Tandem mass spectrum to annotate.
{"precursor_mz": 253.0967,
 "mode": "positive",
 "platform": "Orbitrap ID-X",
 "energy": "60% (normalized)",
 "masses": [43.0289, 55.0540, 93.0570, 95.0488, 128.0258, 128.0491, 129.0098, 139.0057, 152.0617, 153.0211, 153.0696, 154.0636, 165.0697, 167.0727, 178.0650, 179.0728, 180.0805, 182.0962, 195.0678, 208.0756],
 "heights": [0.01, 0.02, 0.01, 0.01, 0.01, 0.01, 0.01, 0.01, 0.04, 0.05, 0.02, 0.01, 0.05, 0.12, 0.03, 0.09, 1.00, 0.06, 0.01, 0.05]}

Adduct [M+H]+ -> M = 253.0967 - 1.0073 = 252.0894 Da
There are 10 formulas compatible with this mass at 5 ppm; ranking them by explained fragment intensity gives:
C15H12N2O2 -1.8 ppm, 98%
C6H14FN6O2P -2.2 ppm, 95%
C8H9FN8O +4.3 ppm, 87%
C7H14ClFN6O -2.9 ppm, 10%
C10H13ClN6 +1.6 ppm, 9%
Given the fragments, C15H12N2O2 is the most plausible formula (-1.8 ppm; RDBE 11).
Working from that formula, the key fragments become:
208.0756 C14H10NO+, loss of formamide (or NH3 + CO) (CH3NO)
182.0962 C13H12N+, loss of C2HNO2
180.0805 C13H10N+, loss of C2H3NO2
179.0728 C13H9N+, loss of C2H4NO2
167.0727 C12H9N+, loss of C3H4NO2
Answer: Oxcarbazepine; C15H12N2O2; NC(=O)N1c2ccccc2CC(=O)c2ccccc21
Structural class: Benzazepines / Dibenzazepines
